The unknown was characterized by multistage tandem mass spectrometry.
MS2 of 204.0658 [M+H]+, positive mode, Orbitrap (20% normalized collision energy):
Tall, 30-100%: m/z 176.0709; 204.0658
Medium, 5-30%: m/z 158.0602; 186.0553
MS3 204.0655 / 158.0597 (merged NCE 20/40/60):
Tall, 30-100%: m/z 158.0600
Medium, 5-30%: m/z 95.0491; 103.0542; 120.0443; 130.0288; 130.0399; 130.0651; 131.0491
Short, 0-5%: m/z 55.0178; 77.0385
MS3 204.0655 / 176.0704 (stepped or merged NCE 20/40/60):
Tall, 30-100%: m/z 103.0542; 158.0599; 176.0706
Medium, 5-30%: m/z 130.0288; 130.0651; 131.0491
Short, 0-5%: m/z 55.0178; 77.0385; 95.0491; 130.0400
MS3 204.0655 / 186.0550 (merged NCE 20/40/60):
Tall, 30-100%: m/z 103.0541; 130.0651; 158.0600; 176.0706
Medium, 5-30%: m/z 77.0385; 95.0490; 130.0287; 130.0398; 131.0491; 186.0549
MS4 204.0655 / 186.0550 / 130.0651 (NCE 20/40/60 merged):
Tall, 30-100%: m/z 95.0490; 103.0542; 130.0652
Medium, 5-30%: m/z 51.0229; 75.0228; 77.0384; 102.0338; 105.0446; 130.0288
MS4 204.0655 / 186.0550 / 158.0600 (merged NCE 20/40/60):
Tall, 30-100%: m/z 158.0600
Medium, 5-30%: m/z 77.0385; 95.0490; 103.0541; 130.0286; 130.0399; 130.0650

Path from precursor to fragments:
C11H10NO3+, minus CH2O2 gives C10H8NO+
C11H10NO3+, minus CO gives C10H10NO2+
C11H10NO3+, minus H2O gives C11H8NO2+, minus C2O2 gives C9H8N+
C11H10NO3+, minus H2O gives C11H8NO2+, minus CO gives C10H8NO+
{"formula": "C11H9NO3", "smiles": "c1cccc2c(C)c(C(=O)O)[nH]c(=O)c12", "name": "4-Methyl-1-oxo-1,2-dihydroisoquinoline-3-carboxylic acid"}
